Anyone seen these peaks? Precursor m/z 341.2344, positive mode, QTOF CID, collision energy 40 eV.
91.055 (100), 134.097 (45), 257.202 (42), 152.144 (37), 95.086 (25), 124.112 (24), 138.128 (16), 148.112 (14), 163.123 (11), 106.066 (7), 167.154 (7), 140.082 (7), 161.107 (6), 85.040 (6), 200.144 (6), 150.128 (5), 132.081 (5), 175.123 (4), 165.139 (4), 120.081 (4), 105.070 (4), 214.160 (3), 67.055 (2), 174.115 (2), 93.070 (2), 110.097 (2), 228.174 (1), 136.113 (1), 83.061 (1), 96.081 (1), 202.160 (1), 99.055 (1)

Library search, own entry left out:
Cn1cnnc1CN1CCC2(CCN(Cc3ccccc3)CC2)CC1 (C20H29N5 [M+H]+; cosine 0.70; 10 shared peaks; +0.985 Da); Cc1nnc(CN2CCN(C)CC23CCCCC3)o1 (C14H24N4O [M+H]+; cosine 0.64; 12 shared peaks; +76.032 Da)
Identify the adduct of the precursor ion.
[M+H]+
What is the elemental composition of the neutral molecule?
C20H28N4O
Ion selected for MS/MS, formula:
C20H29N4O+
Exercise: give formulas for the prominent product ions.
257.202 C17H25N2+, 134.097 C9H12N+, 91.055 C7H7+
Which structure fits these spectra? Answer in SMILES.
n1nc(C)oc1CN1CCN(Cc2ccccc2)C2(CCCCC2)C1
